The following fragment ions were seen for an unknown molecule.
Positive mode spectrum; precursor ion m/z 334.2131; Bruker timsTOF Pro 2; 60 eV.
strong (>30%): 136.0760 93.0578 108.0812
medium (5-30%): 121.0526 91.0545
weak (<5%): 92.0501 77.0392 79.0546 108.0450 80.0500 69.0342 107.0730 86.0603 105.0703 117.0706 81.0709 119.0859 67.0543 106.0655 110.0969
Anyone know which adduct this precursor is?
[M+H]+
What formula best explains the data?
C18H27N3O3
Write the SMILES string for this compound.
CCc1c(C(=O)N2CCC(C3CCC(C(N)=O)O3)CC2)ccn1C
